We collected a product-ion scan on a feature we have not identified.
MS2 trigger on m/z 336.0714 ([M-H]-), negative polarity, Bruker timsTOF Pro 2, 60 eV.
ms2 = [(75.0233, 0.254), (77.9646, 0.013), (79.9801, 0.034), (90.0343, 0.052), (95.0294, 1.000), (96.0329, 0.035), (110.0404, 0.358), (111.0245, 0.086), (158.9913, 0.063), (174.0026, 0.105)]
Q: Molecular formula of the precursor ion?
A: C16H15FNO4S-
Q: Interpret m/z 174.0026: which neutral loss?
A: C10H10O2
Q: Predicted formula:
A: C16H16FNO4S
Q: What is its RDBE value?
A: 9
Q: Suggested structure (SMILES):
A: Fc1cccc(S(=O)(=O)NC(CCc2ccccc2)C(=O)O)c1
